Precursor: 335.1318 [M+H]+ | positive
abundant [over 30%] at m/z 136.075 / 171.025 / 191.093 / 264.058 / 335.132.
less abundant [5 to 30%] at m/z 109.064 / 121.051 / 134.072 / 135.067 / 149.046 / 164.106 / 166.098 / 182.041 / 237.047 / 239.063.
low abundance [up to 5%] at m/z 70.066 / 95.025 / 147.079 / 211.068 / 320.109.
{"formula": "C16H16F2N4O2", "fragments": "264.058 C12H8F2N3O2+, 191.093 C9H11N4O+, 171.025 C8H5F2O2+, 149.046 C6H5N4O+, 121.051 C5H5N4+", "diagnostic_ions": "70.066 = pyrrolinium (proline/pyrrolidine immonium)", "smiles": "COc1cc(F)c(C(=O)Nc2cncnc2N2CCCC2)c(F)c1", "instrument": "Bruker timsTOF Pro 2", "collision_energy": "40 eV", "ccs": "177.3"}
